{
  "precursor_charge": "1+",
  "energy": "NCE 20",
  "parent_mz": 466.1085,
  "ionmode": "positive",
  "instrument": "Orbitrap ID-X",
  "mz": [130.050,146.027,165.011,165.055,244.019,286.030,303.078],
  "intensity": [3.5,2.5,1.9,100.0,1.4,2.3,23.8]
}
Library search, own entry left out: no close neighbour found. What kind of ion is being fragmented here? [M+H]+. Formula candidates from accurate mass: C22H24ClNO6S (-0.1 ppm), C22H22Cl2FN3O3 (-2.2 ppm), C14H21FN7O6PS (+3.6 ppm); 164 CHNOPSFCl formulas within 5 ppm. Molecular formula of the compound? C22H24ClNO6S. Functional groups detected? carboxylic acid, amide, ketone, methoxy, thioether, benzene ring, aryl chloride. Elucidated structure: COc1ccc(C(=O)CC(SCC(NC(C)=O)C(=O)O)c2ccc(Cl)cc2)cc1OC.
